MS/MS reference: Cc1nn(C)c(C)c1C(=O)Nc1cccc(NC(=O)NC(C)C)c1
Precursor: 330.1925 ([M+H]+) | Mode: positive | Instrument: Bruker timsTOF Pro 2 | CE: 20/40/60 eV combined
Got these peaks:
strong (30-100%) | 137.072 [C7H9N2O+] 111.092 [C6H11N2+] 271.119 [C14H15N4O2+]
medium (5-30%) | 330.193 [C17H24N5O2+] 133.102
weak (0-5%) | 245.140 [C13H17N4O+] 288.146 [C14H18N5O2+] 289.190 79.054 [C6H7+]
Ion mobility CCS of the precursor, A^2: 176.5
